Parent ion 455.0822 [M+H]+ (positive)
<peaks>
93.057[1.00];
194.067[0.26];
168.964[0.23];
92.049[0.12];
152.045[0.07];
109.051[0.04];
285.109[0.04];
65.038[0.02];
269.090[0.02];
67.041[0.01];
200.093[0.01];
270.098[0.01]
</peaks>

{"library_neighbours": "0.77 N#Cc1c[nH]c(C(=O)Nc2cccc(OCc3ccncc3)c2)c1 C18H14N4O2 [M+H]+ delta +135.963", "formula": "C20H19BrN6O2", "precursor_ion": "C20H20BrN6O2+", "fragments": "285.109 C13H13N6O2+; 194.067 C7H8N5O2+; 168.964 C7H6Br+; 93.057 C6H7N+; 92.049 C6H6N+", "class": "Purines and purine derivatives", "smiles": "Cn1c(=O)c2c(nc(NCc3cccnc3)n2Cc2cccc(Br)c2)n(C)c1=O", "instrument": "Orbitrap ID-X", "collision_energy": "60% (normalized)"}
